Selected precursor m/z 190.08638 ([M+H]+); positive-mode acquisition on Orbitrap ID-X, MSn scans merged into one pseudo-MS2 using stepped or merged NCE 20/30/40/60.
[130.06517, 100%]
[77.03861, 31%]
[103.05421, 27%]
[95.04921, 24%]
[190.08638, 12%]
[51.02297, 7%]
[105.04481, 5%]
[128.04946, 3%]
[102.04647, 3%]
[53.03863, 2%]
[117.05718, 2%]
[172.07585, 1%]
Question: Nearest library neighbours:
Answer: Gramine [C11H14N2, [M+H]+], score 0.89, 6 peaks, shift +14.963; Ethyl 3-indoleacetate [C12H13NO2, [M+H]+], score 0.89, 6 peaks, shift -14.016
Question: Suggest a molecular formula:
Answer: C11H11NO2
Question: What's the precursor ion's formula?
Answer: C11H12NO2+
Question: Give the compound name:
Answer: 3-(1H-indol-1-yl)propanoic acid
Question: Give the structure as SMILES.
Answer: O=C(O)CCn1ccc2ccccc21
